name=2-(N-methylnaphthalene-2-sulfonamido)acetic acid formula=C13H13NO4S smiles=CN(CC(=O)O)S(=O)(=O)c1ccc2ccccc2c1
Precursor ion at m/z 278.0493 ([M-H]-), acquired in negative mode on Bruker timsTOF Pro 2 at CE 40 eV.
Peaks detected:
127.0554(100) <C10H7->,143.0507(14),156.0823(5),191.0177(27) <C10H7O2S->,220.0435(3) <C11H10NO2S->
